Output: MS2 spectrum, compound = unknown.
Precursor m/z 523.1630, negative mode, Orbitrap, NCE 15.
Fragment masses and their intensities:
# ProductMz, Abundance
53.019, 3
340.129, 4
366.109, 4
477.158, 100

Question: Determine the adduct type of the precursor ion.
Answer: [M+HCOO]-
Question: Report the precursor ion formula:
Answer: C26H24FN4O7-
Question: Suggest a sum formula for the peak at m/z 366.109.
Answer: C19H16N3O5-
Question: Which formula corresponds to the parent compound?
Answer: C25H23FN4O5
Question: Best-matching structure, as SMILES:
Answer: COc1ccc(CCn2c(=O)c3ncccc3n(CC(=O)Nc3ccc(F)cc3)c2=O)cc1OC
